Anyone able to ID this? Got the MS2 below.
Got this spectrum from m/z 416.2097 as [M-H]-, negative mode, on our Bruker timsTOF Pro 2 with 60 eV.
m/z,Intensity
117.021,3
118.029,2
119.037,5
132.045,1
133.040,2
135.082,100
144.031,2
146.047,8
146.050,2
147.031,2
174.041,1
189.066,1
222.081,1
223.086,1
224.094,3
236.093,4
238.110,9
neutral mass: 417.2165
precursor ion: C24H26N5O2-
fragments: 238.110 C13H12N5-, 146.047 C6H4N5-, 135.082 C9H11O-
formula: C24H27N5O2
rdbe: 14
groups: alcohol; aniline nitrogen; benzene ring; imidazole; pyrimidine
smiles: Cc1ccc(C)c(OCC(O)Cn2cnc3c(NCc4ccccc4)ncnc32)c1C
